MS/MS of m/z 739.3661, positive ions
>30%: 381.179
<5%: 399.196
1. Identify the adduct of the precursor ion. [2M+Na]+
2. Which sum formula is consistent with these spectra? C20H26N2O4
3. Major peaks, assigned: 381.179 C20H26N2NaO4+
4. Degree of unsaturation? 9
5. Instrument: Bruker timsTOF Pro 2
6. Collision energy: 40 eV
7. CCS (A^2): 285.9
